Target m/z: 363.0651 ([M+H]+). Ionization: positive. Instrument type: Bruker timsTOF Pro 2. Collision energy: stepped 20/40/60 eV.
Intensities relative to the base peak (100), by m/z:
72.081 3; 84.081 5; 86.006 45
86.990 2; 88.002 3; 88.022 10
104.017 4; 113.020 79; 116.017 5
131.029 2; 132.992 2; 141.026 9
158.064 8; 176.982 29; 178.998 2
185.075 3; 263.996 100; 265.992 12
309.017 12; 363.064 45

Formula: C14H16F2N2O3S2
Groups: amide; sulfonamide; thioether; benzene ring; aryl fluoride
Smiles: O=C(NCC1CC1)C1CSCN1S(=O)(=O)c1cc(F)cc(F)c1
Name: N-(cyclopropylmethyl)-3-(3,5-difluorobenzenesulfonyl)-1,3-thiazolidine-4-carboxamide
